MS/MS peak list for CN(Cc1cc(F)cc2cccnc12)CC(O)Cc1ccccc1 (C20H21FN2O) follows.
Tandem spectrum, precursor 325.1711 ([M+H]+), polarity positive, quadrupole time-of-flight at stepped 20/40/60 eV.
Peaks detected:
# INTENSE
160.0563 [C10H7FN+] / 325.1720 [C20H22FN2O+]
# MODERATE
133.0452 / 140.0498 [C10H6N+]
# FAINT
134.0417 / 159.0484 [C10H6FN+] / 91.0545 [C7H7+] / 307.1613 [C20H20FN2+] / 250.1028
Collision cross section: 175.1
